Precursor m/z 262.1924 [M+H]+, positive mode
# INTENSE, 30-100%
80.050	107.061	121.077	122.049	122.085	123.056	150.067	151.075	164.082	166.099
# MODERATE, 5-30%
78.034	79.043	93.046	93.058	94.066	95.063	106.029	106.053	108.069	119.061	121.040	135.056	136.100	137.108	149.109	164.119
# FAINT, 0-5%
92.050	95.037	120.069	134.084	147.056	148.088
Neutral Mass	261.1841
Formula	C15H23N3O
Fragments	150.067 C7H8N3O+; 122.085 C7H10N2+; 122.049 C6H6N2O+; 107.061 C6H7N2+; 80.050 C5H6N+
Smiles	CC1CCC(C)(C)N1C(=O)c1ccnc(N(C)C)c1
Instrument	Bruker timsTOF Pro 2
Collision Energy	60 eV
